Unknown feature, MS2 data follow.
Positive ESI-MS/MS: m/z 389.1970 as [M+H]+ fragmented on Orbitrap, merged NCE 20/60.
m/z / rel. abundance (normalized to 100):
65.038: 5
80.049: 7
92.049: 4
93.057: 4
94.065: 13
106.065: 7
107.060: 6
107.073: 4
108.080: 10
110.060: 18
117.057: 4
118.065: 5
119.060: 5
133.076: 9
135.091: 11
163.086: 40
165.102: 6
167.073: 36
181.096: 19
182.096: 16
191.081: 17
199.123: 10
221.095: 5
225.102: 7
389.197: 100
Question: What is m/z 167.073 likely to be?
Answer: C12H9N+
Question: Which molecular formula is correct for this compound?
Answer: C23H24N4O2
Question: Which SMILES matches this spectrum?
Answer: Cc1ccc(Cc2ccccn2)cc1NC(=O)c1cncc(N2CCOCC2)c1
